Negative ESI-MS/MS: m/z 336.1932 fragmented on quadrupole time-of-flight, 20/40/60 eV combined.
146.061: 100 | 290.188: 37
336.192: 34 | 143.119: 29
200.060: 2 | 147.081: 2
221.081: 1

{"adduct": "[M+HCOO]-", "formula": "C16H25N3O2", "groups": "amide, urea, benzene ring", "smiles": "CCC(CC)CNC(=O)NCCc1cccc(C(N)=O)c1"}
